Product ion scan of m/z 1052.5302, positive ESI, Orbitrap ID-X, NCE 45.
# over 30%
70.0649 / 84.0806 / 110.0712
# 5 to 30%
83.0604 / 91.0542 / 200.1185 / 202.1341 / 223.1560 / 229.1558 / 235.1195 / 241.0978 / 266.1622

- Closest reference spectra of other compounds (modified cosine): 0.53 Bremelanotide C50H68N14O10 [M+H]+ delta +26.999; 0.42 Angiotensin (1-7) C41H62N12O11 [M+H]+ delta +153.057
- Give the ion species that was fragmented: [M+H]+
- Uncharged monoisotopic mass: 1051.5240
- MolecularFormula: C52H69N13O11
- Best-matching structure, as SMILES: CCC(C)C(NC(=O)C1CCCN1C(=O)C(Cc1cnc[nH]1)NC(=O)C(CCCCNC(=O)C(CCCN=C(N)N)NC(=O)OCc1ccccc1)NC(=O)C(Cc1ccc(O)cc1)NC(=O)c1cccnc1)C(=O)O
